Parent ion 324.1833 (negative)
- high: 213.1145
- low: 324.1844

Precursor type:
[M-H]-
Neutral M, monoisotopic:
325.1903
Which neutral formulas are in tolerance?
C10H25ClFN9 (+0.1 ppm), C18H23N5O (+1.0 ppm), C15H32FNOS2 (-1.1 ppm), C13H23F4N5 (+5.0 ppm); 10 CHNOPSFCl formulas within 5 ppm
Q: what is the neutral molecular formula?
C18H23N5O
Molecular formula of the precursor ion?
C18H22N5O-
Determine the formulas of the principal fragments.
213.1145 C12H13N4-
m/z 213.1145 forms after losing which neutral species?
C6H9NO
Suggested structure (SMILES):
O=C(NC1CCCC1)N1CCCC1c1nc(-c2ccccc2)n[nH]1
Instrument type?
Orbitrap ID-X
Collision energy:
NCE 30
